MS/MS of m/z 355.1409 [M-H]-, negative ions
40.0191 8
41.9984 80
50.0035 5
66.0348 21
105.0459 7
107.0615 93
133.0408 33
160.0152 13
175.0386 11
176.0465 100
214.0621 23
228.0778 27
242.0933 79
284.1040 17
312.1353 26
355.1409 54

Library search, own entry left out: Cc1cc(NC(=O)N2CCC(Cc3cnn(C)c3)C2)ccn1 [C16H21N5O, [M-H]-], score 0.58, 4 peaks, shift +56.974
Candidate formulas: C16H22F2N4OS (-0.2 ppm), C18H20N4O4 (-0.8 ppm), C20H27Cl2F (+2.2 ppm), C19H21FN4S (+3.0 ppm), C14H27F2N2O2PS (-4.8 ppm); 36 CHNOPSFCl formulas within 5 ppm
Formula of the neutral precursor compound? C18H20N4O4
Key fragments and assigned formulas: 312.1353 C17H18N3O3-, 284.1040 C15H14N3O3-, 176.0465 C8H6N3O2-, 175.0386 C8H5N3O2-, 160.0152 C7H2N3O2-, 41.9984 CNO-, 40.0191 C2H2N-
What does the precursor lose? CHNO (isocyanic acid) to 312.1353
Rings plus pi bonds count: 11
Structure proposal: Cc1cc(C(=O)NC2C3CCOC3C23CCC3)nc2[nH]c(=O)[nH]c(=O)c12
Instrument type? Orbitrap ID-X, MSn scans merged into one pseudo-MS2
Collision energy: merged NCE 20/40/45/60
